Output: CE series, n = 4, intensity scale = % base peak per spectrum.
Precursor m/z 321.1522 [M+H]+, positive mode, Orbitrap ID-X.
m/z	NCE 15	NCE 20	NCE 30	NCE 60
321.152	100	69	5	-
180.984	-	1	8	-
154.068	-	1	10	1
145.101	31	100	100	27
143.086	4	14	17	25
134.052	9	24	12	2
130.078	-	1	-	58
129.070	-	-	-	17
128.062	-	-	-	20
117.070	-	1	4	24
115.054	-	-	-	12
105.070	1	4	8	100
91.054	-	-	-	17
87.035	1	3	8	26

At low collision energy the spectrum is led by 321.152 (C16H19F2N4O+); at high energy, 105.070 (C8H9+) takes over.
fragments	145.101 C11H13+; 143.086 C11H11+; 134.052 C4H6F2N3+; 129.070 C10H9+; 117.070 C9H9+; 115.054 C9H7+; 105.070 C8H9+; 91.054 C7H7+
formula	C16H18F2N4O
smiles	Cc1ccccc1CC1CN(C(=O)Nc2cnn(C(F)F)c2)C1
